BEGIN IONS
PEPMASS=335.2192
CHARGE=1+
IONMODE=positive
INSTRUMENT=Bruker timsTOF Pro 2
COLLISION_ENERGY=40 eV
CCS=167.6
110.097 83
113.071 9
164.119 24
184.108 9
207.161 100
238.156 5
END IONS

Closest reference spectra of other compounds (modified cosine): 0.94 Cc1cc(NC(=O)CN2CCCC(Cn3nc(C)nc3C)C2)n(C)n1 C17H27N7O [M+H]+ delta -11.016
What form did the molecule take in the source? [M+H]+
Neutral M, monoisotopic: 334.2117
Which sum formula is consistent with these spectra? C16H26N6O2
Give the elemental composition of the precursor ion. C16H27N6O2+
Annotated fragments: 207.161 C11H19N4+; 184.108 C8H14N3O2+; 164.119 C9H14N3+; 113.071 C5H9N2O+; 110.097 C7H12N+
Can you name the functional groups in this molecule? methoxy, tertiary amine, piperidine
Which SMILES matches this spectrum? COCCc1noc(CN2CCCC(Cn3nc(C)nc3C)C2)n1
Annotated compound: 3-[(3,5-dimethyl-1H-1,2,4-triazol-1-yl)methyl]-1-{[3-(2-methoxyethyl)-1,2,4-oxadiazol-5-yl]methyl}piperidine
